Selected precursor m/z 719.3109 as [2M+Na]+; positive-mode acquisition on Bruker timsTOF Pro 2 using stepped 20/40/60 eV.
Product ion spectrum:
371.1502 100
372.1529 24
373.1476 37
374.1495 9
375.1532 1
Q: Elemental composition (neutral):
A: C19H25ClN2O2
Q: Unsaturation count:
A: 8
